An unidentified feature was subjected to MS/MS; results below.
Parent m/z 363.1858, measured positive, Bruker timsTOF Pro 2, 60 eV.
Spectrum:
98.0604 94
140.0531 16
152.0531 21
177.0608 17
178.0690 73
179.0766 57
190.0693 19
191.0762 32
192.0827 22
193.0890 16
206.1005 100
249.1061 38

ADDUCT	[M+H]+
NEUTRAL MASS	362.1776
FORMULA	C18H26N4O2S
GROUPS	lactam; urea; piperidine; thiazole
SMILES	CN1CC(NC(=O)N2CCC(c3nc4c(s3)CCCC4)CC2)CC1=O
